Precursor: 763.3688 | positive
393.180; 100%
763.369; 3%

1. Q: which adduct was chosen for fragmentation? [2M+Na]+
2. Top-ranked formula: C21H26N2O4
3. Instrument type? Bruker timsTOF Pro 2
4. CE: stepped 20/40/60 eV
5. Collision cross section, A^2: 270.8
